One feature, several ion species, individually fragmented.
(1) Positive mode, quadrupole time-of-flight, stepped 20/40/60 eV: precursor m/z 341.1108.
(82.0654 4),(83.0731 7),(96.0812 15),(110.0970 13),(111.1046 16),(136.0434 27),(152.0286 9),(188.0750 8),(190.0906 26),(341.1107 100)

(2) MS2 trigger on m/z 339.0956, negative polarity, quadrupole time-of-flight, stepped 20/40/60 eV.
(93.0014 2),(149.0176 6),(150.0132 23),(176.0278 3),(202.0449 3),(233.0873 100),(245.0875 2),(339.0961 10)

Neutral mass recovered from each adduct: 340.1035 from 341.1108 as [M+H]+; 340.1029 from 339.0956 as [M-H]-.
Formula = C14H20N4O2S2
Fragments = from the [M-H]- precursor, 233.0873 C11H13N4S-; 202.0449 C10H8N3S-; 176.0278 C8H6N3S-; 150.0132 C6H4N3S-; 149.0176 C7H5N2S-
Smiles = CS(=O)(=O)CCN1CCC(Nc2ncnc3ccsc23)CC1
